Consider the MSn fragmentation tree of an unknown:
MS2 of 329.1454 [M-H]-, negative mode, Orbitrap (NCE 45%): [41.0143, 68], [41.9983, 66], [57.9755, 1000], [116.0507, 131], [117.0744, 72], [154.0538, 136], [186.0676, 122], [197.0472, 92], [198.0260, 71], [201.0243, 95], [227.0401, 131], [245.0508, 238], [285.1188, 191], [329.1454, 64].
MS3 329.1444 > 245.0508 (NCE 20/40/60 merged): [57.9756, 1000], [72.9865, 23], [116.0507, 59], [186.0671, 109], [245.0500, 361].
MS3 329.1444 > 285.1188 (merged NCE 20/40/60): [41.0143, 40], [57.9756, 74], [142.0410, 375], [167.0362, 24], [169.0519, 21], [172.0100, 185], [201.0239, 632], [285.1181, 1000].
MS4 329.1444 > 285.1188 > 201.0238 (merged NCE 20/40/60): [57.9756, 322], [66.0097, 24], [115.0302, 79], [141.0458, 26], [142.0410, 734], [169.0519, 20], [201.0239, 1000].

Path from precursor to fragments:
C17H21N4OS- -(C6H12)-> C11H9N4OS-
C17H21N4OS- -(C2H4O)-> C15H17N4S- -(C6H12)-> C9H5N4S-
FORMULA	C17H22N4OS
SMILES	CCCCCCSc1nnc2c(n1)OC(C)Nc1ccccc1-2
